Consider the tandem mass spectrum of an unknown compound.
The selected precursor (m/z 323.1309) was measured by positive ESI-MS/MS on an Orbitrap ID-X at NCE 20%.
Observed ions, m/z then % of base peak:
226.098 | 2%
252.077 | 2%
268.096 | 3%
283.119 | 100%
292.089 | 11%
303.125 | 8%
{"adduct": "[M+H]+", "formula": "C15H16F2N4O2", "groups": "amide; benzene ring; pyrazole", "smiles": "CNC(=O)c1ccc(C)c(NC(=O)c2cn(C)nc2C(F)F)c1"}
